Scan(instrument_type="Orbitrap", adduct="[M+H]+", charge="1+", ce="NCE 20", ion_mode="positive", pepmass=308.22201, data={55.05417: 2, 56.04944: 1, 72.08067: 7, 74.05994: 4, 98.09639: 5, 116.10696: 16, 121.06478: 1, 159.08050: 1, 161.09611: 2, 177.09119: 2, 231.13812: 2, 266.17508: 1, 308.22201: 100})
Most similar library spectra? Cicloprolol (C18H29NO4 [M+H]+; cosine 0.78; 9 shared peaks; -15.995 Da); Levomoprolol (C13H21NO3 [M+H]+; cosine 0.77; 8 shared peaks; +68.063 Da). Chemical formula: C18H29NO3. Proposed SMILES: CC(C)NCC(O)COc1ccc(CCOCC2CC2)cc1. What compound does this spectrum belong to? Levobetaxolol.
